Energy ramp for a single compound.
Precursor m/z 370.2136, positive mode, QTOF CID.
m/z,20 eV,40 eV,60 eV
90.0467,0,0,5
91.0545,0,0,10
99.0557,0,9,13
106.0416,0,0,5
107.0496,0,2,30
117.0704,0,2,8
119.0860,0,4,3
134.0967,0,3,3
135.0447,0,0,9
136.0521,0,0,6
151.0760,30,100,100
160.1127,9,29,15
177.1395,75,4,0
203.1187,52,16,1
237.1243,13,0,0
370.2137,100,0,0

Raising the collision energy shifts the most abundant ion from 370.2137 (C21H28N3O3+) to 151.0760 (C9H11O2+).
ADDUCT: [M+H]+
FRAGMENTS: 237.1243 C12H17N2O3+; 203.1187 C12H15N2O+; 177.1395 C11H17N2+; 160.1127 C11H14N+; 151.0760 C9H11O2+; 107.0496 C7H7O+; 99.0557 C4H7N2O+; 91.0545 C7H7+
FORMULA: C21H27N3O3
SMILES: O(C)c1ccc(CNC(=O)NCCN2CCc3ccccc3C2)cc1OC
